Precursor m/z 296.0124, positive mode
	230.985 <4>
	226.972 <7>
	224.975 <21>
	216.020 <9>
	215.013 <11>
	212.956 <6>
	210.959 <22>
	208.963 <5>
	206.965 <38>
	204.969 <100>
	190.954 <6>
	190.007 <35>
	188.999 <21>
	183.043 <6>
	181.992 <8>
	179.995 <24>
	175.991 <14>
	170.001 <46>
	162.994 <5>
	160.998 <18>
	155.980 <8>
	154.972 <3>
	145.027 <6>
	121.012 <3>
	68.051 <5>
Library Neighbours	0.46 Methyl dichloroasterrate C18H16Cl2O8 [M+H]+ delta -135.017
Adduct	[M+H]+
Neutral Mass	295.0045
Formula	C11H9ClF3NOS
Groups	nitrile, benzene ring, trifluoromethyl, aryl chloride
Name	4-[4-chloro-3-(trifluoromethyl)benzenesulfinyl]butanenitrile
Smiles	FC(F)(F)c1cc(S(=O)CCCC#N)ccc1Cl
Instrument	Bruker timsTOF Pro 2
Collision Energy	40 eV
Ccs	158.8
